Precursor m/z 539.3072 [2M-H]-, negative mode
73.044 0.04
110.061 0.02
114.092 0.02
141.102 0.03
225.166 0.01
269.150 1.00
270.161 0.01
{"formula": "C13H22N2O4", "fragments": "269.150 C13H21N2O4-", "smiles": "CN(C(=O)N1CCC(C(=O)O)CC1)C1CCOCC1", "name": "1-[methyl(oxan-4-yl)carbamoyl]piperidine-4-carboxylic acid", "instrument": "Bruker timsTOF Pro 2", "collision_energy": "60 eV", "ccs": "240.3"}
